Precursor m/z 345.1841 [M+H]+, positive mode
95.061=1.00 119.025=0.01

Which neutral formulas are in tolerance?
C17H21FN6O (+2.1 ppm), C20H20N6 (+5.5 ppm), C12H21F5N6 (+5.9 ppm), C14H25FN6OS (-7.7 ppm), C19H24N2O4 (+9.3 ppm); 51 CHNOPSFCl formulas within 10 ppm
Which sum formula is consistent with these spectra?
C17H21FN6O
Fragment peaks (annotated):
95.061 C5H7N2+
Tentative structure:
c1(CN2CC(F)CC2CN(C)C(=O)c2c[nH]c(C#N)c2)ccnn1C
Instrument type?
Bruker timsTOF Pro 2
Which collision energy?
40 eV
Collision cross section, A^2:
182.3
